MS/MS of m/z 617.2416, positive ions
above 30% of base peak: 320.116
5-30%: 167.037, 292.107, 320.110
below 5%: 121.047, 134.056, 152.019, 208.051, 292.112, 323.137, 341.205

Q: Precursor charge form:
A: [2M+Na]+
Q: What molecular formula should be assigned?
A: C12H19N5O2S
Q: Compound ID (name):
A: 2-{[1-(oxan-4-yl)-1H-1,2,3,4-tetrazol-5-yl]sulfanyl}-N-(prop-2-en-1-yl)propanamide
Q: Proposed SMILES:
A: C=CCNC(=O)C(C)Sc1nnnn1C1CCOCC1
Q: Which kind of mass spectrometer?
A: Bruker timsTOF Pro 2
Q: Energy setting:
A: 20/40/60 eV combined
Q: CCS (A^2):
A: 248.7
